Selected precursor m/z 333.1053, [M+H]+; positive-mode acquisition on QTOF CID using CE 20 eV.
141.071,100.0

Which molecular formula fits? C20H16N2OS
What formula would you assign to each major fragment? 141.071 C11H9+
Annotation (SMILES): c1ccc(Cc2nnc(SCc3cccc4ccccc34)o2)cc1
Which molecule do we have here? 2-benzyl-5-{[(naphthalen-1-yl)methyl]sulfanyl}-1,3,4-oxadiazole
